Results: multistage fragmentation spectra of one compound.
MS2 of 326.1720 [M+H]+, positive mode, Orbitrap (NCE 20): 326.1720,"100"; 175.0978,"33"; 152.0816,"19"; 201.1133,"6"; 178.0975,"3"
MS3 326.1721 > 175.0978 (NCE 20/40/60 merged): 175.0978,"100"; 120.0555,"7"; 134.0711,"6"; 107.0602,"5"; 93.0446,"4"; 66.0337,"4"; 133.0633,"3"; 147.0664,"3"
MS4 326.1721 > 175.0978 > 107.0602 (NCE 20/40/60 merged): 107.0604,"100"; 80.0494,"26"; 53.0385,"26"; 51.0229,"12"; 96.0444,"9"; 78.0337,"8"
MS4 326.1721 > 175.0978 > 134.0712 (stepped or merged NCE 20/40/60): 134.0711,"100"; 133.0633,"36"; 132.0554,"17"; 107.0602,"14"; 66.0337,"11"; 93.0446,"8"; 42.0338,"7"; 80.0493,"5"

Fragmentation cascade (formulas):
C16H20N7O+ -(C7H9N3O)-> C9H11N4+ -(C2H3N)-> C7H8N3+
1. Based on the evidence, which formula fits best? C16H19N7O
2. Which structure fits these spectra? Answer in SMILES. COc1ccnc(N2CCN(c3nccn4nc(C)cc34)CC2)n1
